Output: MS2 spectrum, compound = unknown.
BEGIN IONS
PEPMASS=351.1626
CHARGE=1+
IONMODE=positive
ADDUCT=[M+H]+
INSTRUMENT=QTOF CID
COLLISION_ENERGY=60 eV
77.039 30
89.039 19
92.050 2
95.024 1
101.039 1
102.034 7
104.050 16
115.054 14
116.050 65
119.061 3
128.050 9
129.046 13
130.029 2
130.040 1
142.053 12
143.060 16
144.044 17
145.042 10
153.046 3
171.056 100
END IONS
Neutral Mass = 350.1543
Formula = C20H19FN4O
Rdbe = 13
Smiles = c1(C(=O)N2CCN(c3ccc(F)cc3)CC2)cnn(-c2ccccc2)c1
